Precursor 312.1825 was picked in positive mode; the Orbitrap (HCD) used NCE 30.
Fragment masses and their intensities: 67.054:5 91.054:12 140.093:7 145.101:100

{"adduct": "[M+H]+", "formula": "C17H21N5O", "fragments": "145.101 C11H13+, 140.093 C5H10N5+, 91.054 C7H7+, 67.054 C5H7+", "rdbe": "10", "smiles": "O=C(N1CCC(c2nn[nH]n2)C1)C1(c2ccccc2)CCCC1", "name": "5-[1-(1-phenylcyclopentanecarbonyl)pyrrolidin-3-yl]-2H-1,2,3,4-tetrazole"}
